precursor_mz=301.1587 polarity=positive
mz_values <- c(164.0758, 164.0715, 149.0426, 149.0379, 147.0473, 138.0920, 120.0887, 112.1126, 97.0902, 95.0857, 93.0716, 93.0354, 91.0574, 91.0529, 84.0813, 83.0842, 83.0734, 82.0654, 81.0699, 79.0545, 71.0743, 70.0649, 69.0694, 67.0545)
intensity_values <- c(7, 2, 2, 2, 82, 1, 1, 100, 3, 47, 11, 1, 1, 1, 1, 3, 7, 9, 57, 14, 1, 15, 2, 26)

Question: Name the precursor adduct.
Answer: [M+H]+
Question: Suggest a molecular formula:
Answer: C14H24N2O3S
Question: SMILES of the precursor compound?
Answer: C(NC(=O)NCC1CCS(=O)(=O)CC1)C1(C2CC2)CC1
Question: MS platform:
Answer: Bruker timsTOF Pro 2
Question: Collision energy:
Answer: 40 eV
Question: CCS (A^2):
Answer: 170.2
